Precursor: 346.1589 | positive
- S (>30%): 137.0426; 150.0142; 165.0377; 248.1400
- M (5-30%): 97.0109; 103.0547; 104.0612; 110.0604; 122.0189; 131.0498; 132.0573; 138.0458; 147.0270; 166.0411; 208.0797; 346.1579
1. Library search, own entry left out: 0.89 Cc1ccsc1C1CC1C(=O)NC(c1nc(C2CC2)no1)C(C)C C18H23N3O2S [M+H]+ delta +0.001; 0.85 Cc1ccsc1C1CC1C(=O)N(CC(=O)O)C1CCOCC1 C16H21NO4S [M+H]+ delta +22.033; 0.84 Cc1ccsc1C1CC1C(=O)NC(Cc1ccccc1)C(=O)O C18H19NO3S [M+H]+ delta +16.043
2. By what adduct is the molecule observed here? [M+H]+
3. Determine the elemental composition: C18H23N3O2S
4. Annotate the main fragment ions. 248.1400 C13H18N3O2+; 165.0377 C9H9OS+; 147.0270 C9H7S+; 137.0426 C8H9S+; 132.0573 C7H6N3+
5. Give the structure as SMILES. Cc1ccc(C2CC2C(=O)NC(C)c2nc(C3CCCC3)no2)s1
6. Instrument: Bruker timsTOF Pro 2
7. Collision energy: stepped 20/40/60 eV
8. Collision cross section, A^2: 191.1
